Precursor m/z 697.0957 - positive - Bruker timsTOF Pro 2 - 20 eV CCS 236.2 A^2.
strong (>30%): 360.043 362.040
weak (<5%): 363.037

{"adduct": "[2M+Na]+", "formula": "C16H16ClNO3S"}
